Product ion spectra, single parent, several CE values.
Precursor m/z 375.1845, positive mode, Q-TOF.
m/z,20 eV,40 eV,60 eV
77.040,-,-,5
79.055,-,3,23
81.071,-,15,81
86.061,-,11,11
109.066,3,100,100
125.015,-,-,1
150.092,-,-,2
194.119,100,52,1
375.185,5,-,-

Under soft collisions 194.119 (C11H16NO2+) leads; under hard collisions 109.066 (C7H9O+) leads.
- Ion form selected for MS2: [M+H]+
- Chemical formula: C21H27ClN2O2
- SMILES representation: O=C(C1CCCCC1N1CCCC1=O)N1CC(Cc2ccccc2Cl)C1
- Can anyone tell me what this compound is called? rac-1-[(1R,2S)-2-{3-[(2-chlorophenyl)methyl]azetidine-1-carbonyl}cyclohexyl]pyrrolidin-2-one
